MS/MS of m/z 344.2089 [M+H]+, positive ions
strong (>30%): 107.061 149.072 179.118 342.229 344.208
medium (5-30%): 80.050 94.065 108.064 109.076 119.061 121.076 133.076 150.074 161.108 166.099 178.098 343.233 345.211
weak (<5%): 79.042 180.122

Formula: C18H25N5O2
Fragments: 179.118 C10H15N2O+, 178.098 C9H12N3O+, 166.099 C8H12N3O+, 161.108 C10H13N2+, 149.072 C8H9N2O+, 133.076 C8H9N2+, 121.076 C7H9N2+, 107.061 C6H7N2+
Groups: amide; pyridine; pyrazole
Smiles: CCn1cc(C2OCCC2CNC(=O)c2cnccc2N(C)C)cn1
Instrument: Bruker timsTOF Pro 2
Collision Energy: 20/40/60 eV combined
Ccs: 181.9
